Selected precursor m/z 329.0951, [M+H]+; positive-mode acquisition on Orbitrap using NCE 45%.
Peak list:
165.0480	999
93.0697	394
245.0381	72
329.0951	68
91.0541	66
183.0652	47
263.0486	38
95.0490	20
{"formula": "C17H16N2O3S", "smiles": "c1cc2nc(NC(=O)C3C4CC5OC(=O)C3C5C4)sc2cc1C"}
